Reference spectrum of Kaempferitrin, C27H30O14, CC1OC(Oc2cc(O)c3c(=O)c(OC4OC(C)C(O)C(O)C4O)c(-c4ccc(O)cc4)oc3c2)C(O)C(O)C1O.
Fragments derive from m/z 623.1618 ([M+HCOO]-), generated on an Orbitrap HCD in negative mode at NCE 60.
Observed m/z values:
# intense [above 30% of base peak]
283.0238, 285.0395
# moderate [5-30%]
255.0293
# faint [below 5%]
169.0658, 213.0554, 227.0345, 257.0449, 284.0320
